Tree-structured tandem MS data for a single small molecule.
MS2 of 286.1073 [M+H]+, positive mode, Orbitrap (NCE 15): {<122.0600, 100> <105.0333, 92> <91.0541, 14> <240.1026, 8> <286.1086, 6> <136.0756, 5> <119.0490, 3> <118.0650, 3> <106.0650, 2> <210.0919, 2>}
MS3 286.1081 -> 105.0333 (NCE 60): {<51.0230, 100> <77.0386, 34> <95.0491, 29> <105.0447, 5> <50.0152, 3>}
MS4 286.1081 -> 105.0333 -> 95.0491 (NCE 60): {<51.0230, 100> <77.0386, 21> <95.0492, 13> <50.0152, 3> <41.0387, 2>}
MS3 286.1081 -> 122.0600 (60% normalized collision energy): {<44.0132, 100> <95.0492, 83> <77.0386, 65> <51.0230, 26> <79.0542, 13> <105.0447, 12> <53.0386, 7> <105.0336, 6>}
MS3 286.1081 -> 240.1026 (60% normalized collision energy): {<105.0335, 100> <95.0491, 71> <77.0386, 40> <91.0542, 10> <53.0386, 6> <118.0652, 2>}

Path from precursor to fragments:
C16H16NO4+ -(C9H11NO3)-> C7H5O+
C16H16NO4+ -(C9H8O3)-> C7H8NO+
C16H16NO4+ -(CH2O2)-> C15H14NO2+
Q: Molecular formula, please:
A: C16H15NO4
Q: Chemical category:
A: Benzenoids > Benzene and substituted derivatives > Benzoic acids and derivatives
Q: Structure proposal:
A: C(NC(=O)c1ccccc1)(c1ccccc1)C(O)C(=O)O
